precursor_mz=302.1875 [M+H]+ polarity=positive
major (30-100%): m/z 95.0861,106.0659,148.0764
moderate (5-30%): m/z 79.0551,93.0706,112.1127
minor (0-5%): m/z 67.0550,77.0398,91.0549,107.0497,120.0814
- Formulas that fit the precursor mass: C15H28NO3P (-1.5 ppm), C17H23N3O2 (+4.0 ppm), C14H27N3O2S (-7.2 ppm); 17 CHNOPSFCl formulas within 10 ppm
- Assigned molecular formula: C17H23N3O2
- The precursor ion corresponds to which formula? C17H24N3O2+
- Exercise: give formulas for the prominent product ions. 148.0764 C9H10NO+, 106.0659 C7H8N+, 95.0861 C7H11+
- Give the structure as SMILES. CC(=O)Nc1cccc(CNC(=O)NCC2CC=CCC2)c1
- Known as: N-{3-[({[(cyclohex-3-en-1-yl)methyl]carbamoyl}amino)methyl]phenyl}acetamide
- Which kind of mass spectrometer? Bruker timsTOF Pro 2
- Which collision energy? 40 eV
- CCS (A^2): 169.9
